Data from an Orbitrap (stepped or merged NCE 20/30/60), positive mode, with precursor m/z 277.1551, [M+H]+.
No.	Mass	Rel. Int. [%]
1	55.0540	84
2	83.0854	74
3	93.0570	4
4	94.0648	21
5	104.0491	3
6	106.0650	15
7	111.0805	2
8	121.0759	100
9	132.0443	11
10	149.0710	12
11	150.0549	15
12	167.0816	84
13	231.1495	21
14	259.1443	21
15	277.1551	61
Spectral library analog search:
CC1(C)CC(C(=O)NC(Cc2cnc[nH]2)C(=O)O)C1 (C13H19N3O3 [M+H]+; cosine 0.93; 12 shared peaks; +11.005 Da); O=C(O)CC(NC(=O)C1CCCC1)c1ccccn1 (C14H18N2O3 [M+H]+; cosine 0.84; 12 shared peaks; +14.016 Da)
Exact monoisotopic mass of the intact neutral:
276.1474
Best-fit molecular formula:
C15H20N2O3
Fragmentation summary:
259.1443 C15H19N2O2+; 231.1495 C14H19N2O+; 167.0816 C8H11N2O2+; 150.0549 C8H8NO2+; 121.0759 C7H9N2+; 94.0648 C6H8N+; 83.0854 C6H11+; 55.0540 C4H7+
What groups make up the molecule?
carboxylic acid; amide; pyridine
Write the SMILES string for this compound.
O=C(NC(Cc1ccccn1)C(=O)O)C1CCCCC1
